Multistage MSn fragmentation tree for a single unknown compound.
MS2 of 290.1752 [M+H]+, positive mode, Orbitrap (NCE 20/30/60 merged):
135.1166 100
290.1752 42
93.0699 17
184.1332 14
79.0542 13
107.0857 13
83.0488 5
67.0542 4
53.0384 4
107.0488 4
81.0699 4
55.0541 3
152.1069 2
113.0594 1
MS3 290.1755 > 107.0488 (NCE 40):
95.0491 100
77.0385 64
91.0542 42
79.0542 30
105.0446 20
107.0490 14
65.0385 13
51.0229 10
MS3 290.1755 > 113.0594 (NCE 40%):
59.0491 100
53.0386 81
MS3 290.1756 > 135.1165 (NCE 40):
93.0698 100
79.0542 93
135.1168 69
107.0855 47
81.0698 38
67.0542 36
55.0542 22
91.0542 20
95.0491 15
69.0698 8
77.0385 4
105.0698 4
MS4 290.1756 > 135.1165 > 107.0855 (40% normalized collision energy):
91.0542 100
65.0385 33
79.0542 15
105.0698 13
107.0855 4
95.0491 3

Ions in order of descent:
C17H24NO3+ -(C11H15NO)-> C6H9O2+
C17H24NO3+ -(C7H9NO3)-> C10H15+ -(C2H4)-> C8H11+
{"formula": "C17H23NO3", "smiles": "COCc1ccc(C(=O)NC23CC4CC(CC(C4)C2)C3)o1"}
